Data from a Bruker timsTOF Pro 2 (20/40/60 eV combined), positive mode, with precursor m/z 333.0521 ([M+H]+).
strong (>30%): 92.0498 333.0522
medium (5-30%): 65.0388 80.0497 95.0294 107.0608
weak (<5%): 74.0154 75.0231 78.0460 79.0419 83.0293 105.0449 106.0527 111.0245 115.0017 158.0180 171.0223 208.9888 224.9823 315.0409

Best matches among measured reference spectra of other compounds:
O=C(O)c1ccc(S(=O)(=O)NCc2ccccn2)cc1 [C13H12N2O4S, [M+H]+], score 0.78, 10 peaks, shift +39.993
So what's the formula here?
C13H11F3N2O3S
What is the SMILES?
c1ccnc(CNS(=O)(=O)c2ccccc2OC(F)(F)F)c1
